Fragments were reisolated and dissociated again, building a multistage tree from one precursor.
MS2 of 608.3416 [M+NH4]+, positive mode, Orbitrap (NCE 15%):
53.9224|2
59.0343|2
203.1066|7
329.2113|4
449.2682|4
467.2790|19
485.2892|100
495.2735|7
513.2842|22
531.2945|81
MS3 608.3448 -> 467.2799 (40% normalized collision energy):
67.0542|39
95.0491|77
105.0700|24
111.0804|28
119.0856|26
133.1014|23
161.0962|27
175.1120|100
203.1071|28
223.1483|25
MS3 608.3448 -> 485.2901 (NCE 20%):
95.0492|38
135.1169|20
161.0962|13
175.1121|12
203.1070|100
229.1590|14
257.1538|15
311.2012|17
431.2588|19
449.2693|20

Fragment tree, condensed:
C32H50NO10+ -(C3H11NO5)-> C29H39O5+
C32H50NO10+ -(C3H9NO4)-> C29H41O6+
Which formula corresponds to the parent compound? C32H46O10
Chemical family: Triterpenoids
What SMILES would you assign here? C(C(=O)O)C1C(C(C)(C)C(=O)O)=CCC2C1(C)C(=O)CC1(C)C(C(C)(O)C(=O)C=CC(C)(C)OC(C)=O)C(O)CC21C
